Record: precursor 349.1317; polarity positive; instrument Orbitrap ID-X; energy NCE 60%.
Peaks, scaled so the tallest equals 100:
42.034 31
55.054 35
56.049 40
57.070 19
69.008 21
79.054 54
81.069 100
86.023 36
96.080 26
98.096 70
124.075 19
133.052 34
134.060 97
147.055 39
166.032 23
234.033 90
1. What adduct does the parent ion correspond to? [M+H]+
2. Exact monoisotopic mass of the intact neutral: 348.1256
3. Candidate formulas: C10H21N8O2PS (-0.4 ppm), C13H26F2O4S2 (+1.1 ppm), C16H20N4O3S (-3.4 ppm), C17H26Cl2O3 (-4.2 ppm), C13H21ClF4N2O2 (+4.8 ppm); 42 CHNOPSFCl formulas within 5 ppm
4. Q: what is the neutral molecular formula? C16H20N4O3S
5. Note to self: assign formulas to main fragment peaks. 234.033 C10H8N3O2S+; 98.096 C6H12N+; 86.023 C3H4NO2+; 81.069 C6H9+; 79.054 C6H7+; 56.049 C3H6N+; 55.054 C4H7+; 42.034 C2H4N+
6. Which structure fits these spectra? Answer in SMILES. COc1ccc(-c2nnc(NC(=O)N3CC(O)C(C)(C)C3)s2)cc1
